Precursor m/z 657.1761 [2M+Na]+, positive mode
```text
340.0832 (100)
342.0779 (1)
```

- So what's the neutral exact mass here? 317.0931
- Elemental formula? C16H16ClN3O2
- MS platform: Bruker timsTOF Pro 2
- Collision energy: 60 eV
- Collision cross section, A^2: 225.7
